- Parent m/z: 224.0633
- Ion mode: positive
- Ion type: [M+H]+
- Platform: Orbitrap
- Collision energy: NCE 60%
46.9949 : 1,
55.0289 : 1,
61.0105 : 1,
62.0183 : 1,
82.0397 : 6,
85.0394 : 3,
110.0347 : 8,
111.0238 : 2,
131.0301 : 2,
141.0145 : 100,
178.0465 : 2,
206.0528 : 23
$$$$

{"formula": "C10H7F2N3O", "smiles": "O=C(Nc1ccn[nH]1)c1c(F)cccc1F", "name": "CRAC intermediate 1"}
